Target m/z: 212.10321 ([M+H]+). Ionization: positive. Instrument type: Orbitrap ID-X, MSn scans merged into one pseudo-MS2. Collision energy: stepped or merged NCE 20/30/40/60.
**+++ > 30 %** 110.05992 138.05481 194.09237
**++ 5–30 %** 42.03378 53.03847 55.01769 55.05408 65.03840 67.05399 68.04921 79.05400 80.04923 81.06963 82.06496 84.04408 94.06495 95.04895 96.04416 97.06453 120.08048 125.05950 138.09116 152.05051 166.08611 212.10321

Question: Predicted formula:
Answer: C9H13N3O3
Question: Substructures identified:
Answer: carboxylic acid
Question: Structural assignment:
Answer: n1(C)cc(C2OCCCC2C(=O)O)nn1
